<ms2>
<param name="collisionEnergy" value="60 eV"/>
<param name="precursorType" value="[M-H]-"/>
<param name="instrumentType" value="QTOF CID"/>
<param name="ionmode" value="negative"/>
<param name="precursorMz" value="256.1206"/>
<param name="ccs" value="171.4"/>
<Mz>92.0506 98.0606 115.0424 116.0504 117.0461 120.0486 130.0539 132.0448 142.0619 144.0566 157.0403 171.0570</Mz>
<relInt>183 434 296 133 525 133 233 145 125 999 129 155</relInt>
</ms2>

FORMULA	C13H15N5O
RDBE	9
SMILES	O=C(Nc1ccc(Cc2nnn[nH]2)cc1)C1CCC1
